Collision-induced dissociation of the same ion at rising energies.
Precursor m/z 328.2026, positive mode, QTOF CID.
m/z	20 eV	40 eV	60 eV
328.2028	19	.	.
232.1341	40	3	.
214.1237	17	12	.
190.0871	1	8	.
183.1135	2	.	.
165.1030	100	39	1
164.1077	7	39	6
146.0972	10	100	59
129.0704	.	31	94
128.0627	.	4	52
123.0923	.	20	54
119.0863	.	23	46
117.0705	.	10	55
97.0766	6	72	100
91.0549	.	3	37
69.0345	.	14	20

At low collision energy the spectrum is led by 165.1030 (C9H13N2O+); at high energy, 97.0766 (C5H9N2+) takes over.
ADDUCT	[M+H]+
FORMULA	C19H25N3O2
SMILES	Cc1cc(C)n(C(C)CC(=O)N2CCc3ccccc3C2CO)n1
